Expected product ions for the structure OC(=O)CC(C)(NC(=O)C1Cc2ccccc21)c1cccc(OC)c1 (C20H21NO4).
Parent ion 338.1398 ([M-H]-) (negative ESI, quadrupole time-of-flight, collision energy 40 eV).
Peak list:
mass/charge | Relative | assignment
:-: | :-: | :-:
208.098 | 100 | C11H14NO3-
146.061 | 83 | C9H8NO-
116.050 | 80 | C8H6N-
117.070 | 40 | C9H9-
144.045 | 40 | C9H6NO-
147.081 | 19 | C10H11O-
103.055 | 16 | C8H7-
119.050 | 8 | C8H7O-
